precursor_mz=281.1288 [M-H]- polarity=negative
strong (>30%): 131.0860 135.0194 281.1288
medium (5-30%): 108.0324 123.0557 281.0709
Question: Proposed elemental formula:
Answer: C17H18N2O2
Question: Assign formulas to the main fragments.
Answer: 135.0194 C6H3N2O2-; 131.0860 C10H11-; 123.0557 C6H7N2O-; 108.0324 C5H4N2O-
Question: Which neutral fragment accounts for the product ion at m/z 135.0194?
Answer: C11H14
Question: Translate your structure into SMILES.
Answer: COc1ccc(NC(=O)C(c2ccccc2)C2CC2)cn1
Question: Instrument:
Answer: Orbitrap ID-X
Question: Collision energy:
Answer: NCE 30%
